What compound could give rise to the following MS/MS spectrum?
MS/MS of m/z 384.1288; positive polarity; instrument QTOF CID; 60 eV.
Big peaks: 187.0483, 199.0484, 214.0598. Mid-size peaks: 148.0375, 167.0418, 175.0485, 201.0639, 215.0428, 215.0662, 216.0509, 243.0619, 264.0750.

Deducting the [M+H]+ adduct from the precursor gives 384.1288 - 1.0073 = 383.1215 Da.
Taking C16H16F3N5O3 from the 120 candidates at 10 ppm (+2.6 ppm error, RDBE 10).
Interpreting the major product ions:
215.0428 C9H6F3N2O+, loss of C7H11N3O2
201.0639 C9H8F3N2+, loss of C7H9N3O3
199.0484 C9H6F3N2+, loss of C7H11N3O3
187.0483 C8H6F3N2+, loss of C8H11N3O3
175.0485 C7H6F3N2+, loss of C9H11N3O3
This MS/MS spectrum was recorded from CC(=O)Nc1ccc(C(F)(F)F)cc1NC(=O)c1cn(C2CCOC2)nn1, which has the formula C16H16F3N5O3.
